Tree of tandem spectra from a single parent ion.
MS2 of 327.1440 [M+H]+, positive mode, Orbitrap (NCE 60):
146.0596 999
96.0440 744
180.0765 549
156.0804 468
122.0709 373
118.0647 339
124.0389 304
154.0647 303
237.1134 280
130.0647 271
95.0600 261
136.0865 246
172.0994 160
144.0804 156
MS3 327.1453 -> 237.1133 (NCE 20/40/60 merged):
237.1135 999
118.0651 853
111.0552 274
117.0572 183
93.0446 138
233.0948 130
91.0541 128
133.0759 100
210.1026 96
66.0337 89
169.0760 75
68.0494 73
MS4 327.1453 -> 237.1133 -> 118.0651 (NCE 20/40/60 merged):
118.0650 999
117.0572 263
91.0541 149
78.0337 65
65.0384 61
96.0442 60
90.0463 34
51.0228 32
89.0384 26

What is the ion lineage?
C17H19N4O3+ -(C3H6O3)-> C14H13N4+ -(C6H5N3)-> C8H8N+
Deduce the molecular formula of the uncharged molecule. C17H18N4O3
Deduced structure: n1ccccc1C(=O)C1CCCN(c2nc(C)cc(C(=O)O)n2)C1
